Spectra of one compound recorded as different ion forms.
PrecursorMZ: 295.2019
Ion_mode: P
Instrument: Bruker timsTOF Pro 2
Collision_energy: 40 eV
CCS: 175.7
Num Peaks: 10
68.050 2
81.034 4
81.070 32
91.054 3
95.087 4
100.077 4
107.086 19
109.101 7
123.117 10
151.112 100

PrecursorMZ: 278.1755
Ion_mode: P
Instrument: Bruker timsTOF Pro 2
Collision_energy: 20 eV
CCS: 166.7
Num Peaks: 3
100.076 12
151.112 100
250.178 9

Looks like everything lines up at 294.1946 from 295.2019 as [M+H]+; 294.1948 from 278.1755 as [M+H-NH3]+ neutral.
{"formula": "C16H26N2O3", "fragments": "from the [M+H-NH3]+ precursor, 151.112 C10H15O+, 100.076 C5H10NO+", "smiles": "COC1CC(C(N)=O)N(C(=O)C=C2CCC(C)(C)CC2)C1"}
